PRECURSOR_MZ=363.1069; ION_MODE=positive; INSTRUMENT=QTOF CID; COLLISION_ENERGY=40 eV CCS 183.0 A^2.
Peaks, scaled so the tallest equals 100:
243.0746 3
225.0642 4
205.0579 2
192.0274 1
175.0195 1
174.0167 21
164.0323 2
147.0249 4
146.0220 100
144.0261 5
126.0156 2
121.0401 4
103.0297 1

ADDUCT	[M+H]+
FORMULA	C17H13F3N4O2
SMILES	N#Cc1ccc(OC2CCN(C(=O)c3cccc(C(F)(F)F)n3)C2)nc1
